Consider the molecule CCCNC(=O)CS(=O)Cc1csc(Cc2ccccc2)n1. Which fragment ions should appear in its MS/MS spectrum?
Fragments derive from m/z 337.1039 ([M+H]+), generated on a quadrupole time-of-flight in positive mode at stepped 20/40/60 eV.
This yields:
70.996:4 91.055:33[C7H7+] 110.007:6[C5H4NS+] 111.014:10[C5H5NS+] 188.053:100[C11H10NS+] 206.064:7 319.094:37[C16H19N2OS2+]
CCS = 176.3
